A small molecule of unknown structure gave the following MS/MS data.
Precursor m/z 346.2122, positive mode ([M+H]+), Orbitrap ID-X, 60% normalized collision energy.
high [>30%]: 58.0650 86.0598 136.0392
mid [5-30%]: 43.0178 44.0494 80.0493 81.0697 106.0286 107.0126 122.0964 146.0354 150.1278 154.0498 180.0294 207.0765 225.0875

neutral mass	345.2052
precursor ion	C19H28N3O3+
fragments	136.0392 C7H6NO2+, 86.0598 C4H8NO+, 58.0650 C3H8N+
formula	C19H27N3O3
rdbe	8
groups	amide, pyridine, piperidine
smiles	CN(C)C(=O)Cn1cccc(C(=O)N2CCCC(C3CCC3)C2)c1=O
